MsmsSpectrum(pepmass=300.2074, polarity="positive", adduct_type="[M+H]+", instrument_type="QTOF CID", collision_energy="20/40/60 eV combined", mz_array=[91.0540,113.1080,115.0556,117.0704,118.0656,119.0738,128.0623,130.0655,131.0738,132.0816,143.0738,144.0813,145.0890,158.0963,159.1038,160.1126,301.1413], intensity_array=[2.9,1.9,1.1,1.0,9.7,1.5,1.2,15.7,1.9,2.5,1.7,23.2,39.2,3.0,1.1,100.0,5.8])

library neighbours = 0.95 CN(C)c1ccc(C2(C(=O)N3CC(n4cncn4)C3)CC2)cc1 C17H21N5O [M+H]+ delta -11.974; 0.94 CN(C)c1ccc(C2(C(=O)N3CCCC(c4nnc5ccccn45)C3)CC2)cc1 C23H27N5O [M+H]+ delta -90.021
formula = C18H25N3O
precursor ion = C18H26N3O+
fragments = 160.1126 C11H14N+; 145.0890 C10H11N+; 144.0813 C10H10N+; 130.0655 C9H8N+; 118.0656 C8H8N+
diagnostic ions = 91.0540 = benzyl/tropylium
smiles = CC(C)CCc1noc(CNc2cccc3c2CCCC3)n1
